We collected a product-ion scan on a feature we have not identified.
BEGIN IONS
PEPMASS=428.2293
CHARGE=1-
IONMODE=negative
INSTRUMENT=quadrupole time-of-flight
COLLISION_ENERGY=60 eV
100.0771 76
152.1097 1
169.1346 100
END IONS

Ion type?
[M+HCOO]-
Monoisotopic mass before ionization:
383.2321
Precursor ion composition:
C22H30N5O4-
Assign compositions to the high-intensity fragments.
169.1346 C9H17N2O-; 100.0771 C5H10NO-
What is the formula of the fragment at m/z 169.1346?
C9H17N2O-
Which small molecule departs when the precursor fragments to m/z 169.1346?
C13H13N3O3
Which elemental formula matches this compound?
C21H29N5O2
Index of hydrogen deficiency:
10
Detected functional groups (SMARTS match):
amide; urea; benzene ring; piperidine; pyrazole
What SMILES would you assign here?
C1CCN(C(=O)NCc2cnn(Cc3ccccc3)c2)CC1C(=O)NC(C)C
